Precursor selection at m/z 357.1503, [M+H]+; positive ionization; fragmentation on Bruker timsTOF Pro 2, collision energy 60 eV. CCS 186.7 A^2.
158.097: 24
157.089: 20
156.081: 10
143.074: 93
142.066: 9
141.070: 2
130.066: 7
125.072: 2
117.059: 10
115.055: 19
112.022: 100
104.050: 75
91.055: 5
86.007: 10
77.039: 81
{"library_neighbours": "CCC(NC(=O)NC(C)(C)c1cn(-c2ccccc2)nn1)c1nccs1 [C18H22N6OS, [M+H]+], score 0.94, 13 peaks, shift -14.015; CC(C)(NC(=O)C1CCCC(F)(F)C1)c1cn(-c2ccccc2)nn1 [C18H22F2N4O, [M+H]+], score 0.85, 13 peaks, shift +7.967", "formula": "C17H20N6OS", "fragments": "112.022 C5H6NS+, 86.007 C3H4NS+, 77.039 C6H5+", "diagnostic_ions": "77.039 = phenyl", "rdbe": "11", "smiles": "CC(NC(=O)NC(C)(C)c1cn(-c2ccccc2)nn1)c1nccs1"}
